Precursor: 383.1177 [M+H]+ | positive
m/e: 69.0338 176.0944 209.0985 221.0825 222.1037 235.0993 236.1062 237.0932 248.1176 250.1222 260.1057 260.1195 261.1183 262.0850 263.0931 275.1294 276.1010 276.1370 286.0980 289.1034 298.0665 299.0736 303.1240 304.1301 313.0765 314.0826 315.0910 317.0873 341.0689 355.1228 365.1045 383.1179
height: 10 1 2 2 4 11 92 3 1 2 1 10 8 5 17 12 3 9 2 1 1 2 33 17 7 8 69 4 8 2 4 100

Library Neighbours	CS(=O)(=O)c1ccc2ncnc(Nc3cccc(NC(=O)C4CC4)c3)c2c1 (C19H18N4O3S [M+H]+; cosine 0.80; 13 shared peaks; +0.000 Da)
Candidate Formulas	C19H18N4O3S (+1.2 ppm), C9H22ClF2N6O4P (+2.0 ppm), C11H22F4N4O2S2 (-4.2 ppm), C11H17ClF2N8O3 (+6.3 ppm), C11H25F2N2O6PS (-9.1 ppm); 152 CHNOPSFCl formulas within 10 ppm
Formula	C19H18N4O3S
Fragments	315.0910 C15H15N4O2S+; 303.1240 C18H15N4O+; 263.0931 C15H11N4O+
Smiles	CS(=O)(=O)c1ccc2ncnc(Nc3ccc(NC(=O)C4CC4)cc3)c2c1
Instrument	Bruker timsTOF Pro 2
Collision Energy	40 eV
Ccs	205.3
